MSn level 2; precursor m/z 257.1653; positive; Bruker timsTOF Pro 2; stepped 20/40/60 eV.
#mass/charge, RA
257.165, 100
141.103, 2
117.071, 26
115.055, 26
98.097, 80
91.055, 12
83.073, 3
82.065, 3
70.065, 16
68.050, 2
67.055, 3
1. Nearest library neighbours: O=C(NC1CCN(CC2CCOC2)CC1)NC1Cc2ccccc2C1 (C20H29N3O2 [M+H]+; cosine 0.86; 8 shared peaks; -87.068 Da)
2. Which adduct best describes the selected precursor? [M+H-H2O]+
3. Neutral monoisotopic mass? 274.1681
4. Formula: C16H22N2O2
5. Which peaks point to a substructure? 91.055 = benzyl/tropylium
6. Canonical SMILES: CN(CC1(O)CCC1)C(=O)NC1Cc2ccccc2C1
